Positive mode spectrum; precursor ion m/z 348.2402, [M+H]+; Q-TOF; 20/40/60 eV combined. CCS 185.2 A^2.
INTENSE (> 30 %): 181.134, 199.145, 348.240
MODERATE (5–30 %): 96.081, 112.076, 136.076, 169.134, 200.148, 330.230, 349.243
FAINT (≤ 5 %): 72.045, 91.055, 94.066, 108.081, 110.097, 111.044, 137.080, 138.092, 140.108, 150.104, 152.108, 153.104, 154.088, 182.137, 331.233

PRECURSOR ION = C18H30N5O2+
FORMULA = C18H29N5O2
SMILES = CN(C)C(=O)CC1(O)CCCN(Cc2nnc(C3CC3)n2C2CC2)C1
